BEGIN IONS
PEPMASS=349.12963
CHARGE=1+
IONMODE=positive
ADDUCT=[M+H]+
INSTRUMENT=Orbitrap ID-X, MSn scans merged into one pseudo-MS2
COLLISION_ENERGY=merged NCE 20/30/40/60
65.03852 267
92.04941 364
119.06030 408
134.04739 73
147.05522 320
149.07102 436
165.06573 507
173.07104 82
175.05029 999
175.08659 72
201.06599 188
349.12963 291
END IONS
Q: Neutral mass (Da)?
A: 348.1222
Q: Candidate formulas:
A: C19H16N4O3 (+0.3 ppm), C11H17F5N4O3 (+0.8 ppm), C14H25ClN4S2 (+4.1 ppm); 44 CHNOPSFCl formulas within 5 ppm
Q: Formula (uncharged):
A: C19H16N4O3
Q: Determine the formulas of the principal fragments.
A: 175.05029 C9H7N2O2+; 149.07102 C8H9N2O+; 119.06030 C7H7N2+
Q: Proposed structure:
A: Cc1ccc(NC(=O)c2ccc3[nH]c(=O)n(C)c3c2)cc1-c1ncco1
